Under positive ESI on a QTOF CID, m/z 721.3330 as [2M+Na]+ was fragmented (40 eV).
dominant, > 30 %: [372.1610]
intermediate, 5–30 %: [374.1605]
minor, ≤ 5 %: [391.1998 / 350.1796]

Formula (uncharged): C19H27NO3S
